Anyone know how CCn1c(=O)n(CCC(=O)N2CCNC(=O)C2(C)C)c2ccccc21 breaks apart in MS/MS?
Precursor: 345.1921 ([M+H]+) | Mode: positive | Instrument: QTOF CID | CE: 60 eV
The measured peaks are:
strong (>30%): 175.0877 119.0611 147.0559
medium (5-30%): 147.0925 163.0877 135.0560 92.0499
weak (<5%): 98.0605 132.0696
Ion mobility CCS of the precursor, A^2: 184.0
